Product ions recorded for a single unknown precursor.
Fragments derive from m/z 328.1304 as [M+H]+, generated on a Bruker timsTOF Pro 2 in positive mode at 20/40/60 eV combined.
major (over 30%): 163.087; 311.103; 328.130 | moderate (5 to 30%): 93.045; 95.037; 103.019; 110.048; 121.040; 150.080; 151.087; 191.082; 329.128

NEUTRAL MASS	327.1219
PRECURSOR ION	C17H18N3O4+
FRAGMENTS	311.103 C17H15N2O4+; 163.087 C9H11N2O+; 121.040 C6H5N2O+
NEUTRAL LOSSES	H3N (ammonia) to 311.103
FORMULA	C17H17N3O4
RDBE	11
GROUPS	amide, benzene ring, pyridine
SMILES	C(=O)(COc1ccc(C(N)=O)cc1)N1CC(C)Oc2ncccc21
